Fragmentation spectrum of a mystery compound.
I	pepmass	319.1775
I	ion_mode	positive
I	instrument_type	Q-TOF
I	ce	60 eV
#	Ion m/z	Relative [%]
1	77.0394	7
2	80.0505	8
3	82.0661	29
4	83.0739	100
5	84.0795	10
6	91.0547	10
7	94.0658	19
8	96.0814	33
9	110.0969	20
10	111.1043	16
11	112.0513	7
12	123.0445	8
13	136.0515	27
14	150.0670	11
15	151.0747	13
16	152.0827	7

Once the [M+H]+ adduct is accounted for, M = 319.1775 - 1.0073 = 318.1702 Da.
24 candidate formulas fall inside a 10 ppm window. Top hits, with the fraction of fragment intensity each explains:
C13H23FN4O4 -0.3 ppm, 100%
C9H22N10OS +1.1 ppm, 100%
C14H27N2O4P -2.0 ppm, 100%
C16H22N4O3 +3.2 ppm, 100%
C10H23N8O2P +6.5 ppm, 100%
Parsimony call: C16H22N4O3 (+3.2 ppm, RDBE 8) beats C13H23FN4O4, which covers the fragments equally but needs more heteroatom kinds.
My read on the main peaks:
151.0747 C9H11O2+, loss of C7H12N4O
150.0670 C7H8N3O+, loss of C9H15NO2
136.0515 C6H6N3O+, loss of C10H17NO2
111.1043 C7H13N+, loss of C9H10N3O3
110.0969 C7H12N+, loss of C9H11N3O3
96.0814 C6H10N+, loss of C10H13N3O3
94.0658 C6H8N+, loss of C10H15N3O3
83.0739 C5H9N+, loss of C11H14N3O3
82.0661 C5H8N+, loss of C11H15N3O3
Fragments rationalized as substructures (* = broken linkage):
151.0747 *CCOc1ccc(OC)cc1
150.0670 *CCCCC(*)c1nc(=O)[nH][nH]1
136.0515 *CCCC(*)c1nc(=O)[nH][nH]1
111.1043 *CCN1CCCCC1*
Our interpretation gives 5-{1-[2-(4-methoxyphenoxy)ethyl]piperidin-2-yl}-2,3-dihydro-1H-1,2,4-triazol-3-one (C16H22N4O3): C1CCCC(c2nc(=O)[nH][nH]2)N1CCOc1ccc(OC)cc1
